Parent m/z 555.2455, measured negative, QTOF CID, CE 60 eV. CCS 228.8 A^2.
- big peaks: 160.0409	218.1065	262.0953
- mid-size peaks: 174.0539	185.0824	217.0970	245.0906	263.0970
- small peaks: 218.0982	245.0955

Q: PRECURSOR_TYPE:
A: [2M-H]-
Q: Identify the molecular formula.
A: C14H18N2O4
Q: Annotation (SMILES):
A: COc1ccc(O)cc1C(=O)N1CCCNC(=O)C1C
